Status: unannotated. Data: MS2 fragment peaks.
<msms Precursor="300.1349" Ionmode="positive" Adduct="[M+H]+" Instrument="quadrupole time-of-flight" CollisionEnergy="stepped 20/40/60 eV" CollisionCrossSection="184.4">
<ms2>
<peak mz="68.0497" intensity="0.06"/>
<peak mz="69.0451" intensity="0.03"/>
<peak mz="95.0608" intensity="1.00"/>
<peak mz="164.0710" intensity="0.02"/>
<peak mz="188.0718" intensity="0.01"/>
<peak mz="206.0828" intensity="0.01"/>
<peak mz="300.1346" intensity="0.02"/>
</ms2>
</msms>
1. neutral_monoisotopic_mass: 299.1270
2. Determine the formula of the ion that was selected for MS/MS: C16H18N3O3+
3. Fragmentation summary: 95.0608 C5H7N2+, 69.0451 C3H5N2+, 68.0497 C4H6N+
4. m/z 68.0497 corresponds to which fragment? C4H6N+
5. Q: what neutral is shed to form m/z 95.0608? C11H11NO3
6. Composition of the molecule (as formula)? C16H17N3O3
7. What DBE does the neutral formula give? 10
8. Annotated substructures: ester; lactam; benzene ring; pyrazole
9. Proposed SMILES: c1(CCOC(=O)c2ccc3c(c2)CCC(=O)N3C)cn[nH]c1
10. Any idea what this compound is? 2-(1H-pyrazol-4-yl)ethyl 1-methyl-2-oxo-1,2,3,4-tetrahydroquinoline-6-carboxylate
